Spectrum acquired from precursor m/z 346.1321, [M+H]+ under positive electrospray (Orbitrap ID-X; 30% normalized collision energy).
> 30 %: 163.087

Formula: C18H20ClN3O2
Precursor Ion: C18H21ClN3O2+
Smiles: Cn1nc2c(cc1=O)CC(NC(=O)CCc1cccc(Cl)c1)CC2
